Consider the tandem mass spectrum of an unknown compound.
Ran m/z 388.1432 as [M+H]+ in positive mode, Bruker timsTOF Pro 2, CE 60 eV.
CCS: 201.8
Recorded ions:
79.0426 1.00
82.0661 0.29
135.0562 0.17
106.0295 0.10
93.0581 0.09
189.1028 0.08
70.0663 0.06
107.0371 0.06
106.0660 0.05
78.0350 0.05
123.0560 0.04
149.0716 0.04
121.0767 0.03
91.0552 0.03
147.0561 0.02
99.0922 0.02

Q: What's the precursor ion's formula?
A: C20H23ClN3O3+
Q: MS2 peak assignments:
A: 106.0295 C6H4NO+, 82.0661 C5H8N+, 79.0426 C5H5N+
Q: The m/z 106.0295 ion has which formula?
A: C6H4NO+
Q: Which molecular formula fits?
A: C20H22ClN3O3
Q: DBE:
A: 11
Q: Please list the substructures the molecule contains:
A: amide; benzene ring; pyridine; piperidine; aryl chloride
Q: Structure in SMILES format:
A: CC(Oc1ccccc1Cl)C(=O)NC1CCN(C(=O)c2ccncc2)CC1
